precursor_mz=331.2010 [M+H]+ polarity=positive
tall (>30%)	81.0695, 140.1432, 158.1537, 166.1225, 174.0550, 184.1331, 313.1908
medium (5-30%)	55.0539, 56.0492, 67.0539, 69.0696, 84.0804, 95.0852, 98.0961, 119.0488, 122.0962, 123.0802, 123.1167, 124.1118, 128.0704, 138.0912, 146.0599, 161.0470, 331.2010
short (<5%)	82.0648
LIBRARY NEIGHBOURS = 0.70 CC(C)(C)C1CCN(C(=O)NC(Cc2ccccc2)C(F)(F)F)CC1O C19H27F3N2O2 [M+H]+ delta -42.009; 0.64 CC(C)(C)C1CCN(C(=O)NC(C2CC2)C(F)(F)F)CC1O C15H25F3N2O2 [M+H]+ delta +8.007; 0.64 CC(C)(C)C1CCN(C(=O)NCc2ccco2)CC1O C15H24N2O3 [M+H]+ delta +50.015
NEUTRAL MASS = 330.1943
FORMULA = C19H26N2O3
FRAGMENTS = 313.1908 C19H25N2O2+; 184.1331 C10H18NO2+; 174.0550 C10H8NO2+; 166.1225 C10H16NO+; 140.1432 C9H18N+
CLASS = Organoheterocyclic compounds > Indoles and derivatives > Indolecarboxylic acids and derivatives
SMILES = COc1ccc2[nH]c(C(=O)N3CCC(CC(C)(C)O)CC3)cc2c1
INSTRUMENT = Orbitrap ID-X
COLLISION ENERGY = merged NCE 20/30/60
